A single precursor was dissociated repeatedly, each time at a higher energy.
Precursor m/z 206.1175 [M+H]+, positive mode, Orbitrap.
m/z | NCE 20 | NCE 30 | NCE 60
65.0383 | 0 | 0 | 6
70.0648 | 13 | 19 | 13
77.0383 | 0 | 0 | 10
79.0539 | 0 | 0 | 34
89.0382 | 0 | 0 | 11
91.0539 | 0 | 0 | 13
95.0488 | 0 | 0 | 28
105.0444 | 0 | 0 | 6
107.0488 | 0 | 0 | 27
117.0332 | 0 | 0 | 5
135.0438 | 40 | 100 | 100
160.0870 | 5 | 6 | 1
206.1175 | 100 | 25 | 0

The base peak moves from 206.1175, C12H16NO2+, at the lowest energy to 135.0438, C8H7O2+, at the highest.
1. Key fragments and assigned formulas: 135.0438 C8H7O2+, 107.0488 C7H7O+, 95.0488 C6H7O+, 91.0539 C7H7+, 89.0382 C7H5+, 79.0539 C6H7+, 77.0383 C6H5+, 70.0648 C4H8N+
2. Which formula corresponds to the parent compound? C12H15NO2
3. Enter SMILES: O=C(O)c1cccc(CN2CCCC2)c1
